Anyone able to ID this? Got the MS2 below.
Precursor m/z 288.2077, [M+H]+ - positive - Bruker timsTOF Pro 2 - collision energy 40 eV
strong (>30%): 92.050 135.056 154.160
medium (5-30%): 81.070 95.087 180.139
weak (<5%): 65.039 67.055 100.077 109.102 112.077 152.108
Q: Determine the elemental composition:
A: C17H25N3O
Q: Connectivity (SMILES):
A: O=C(NCc1ccccn1)N1CCC2(CCCCC2)CC1
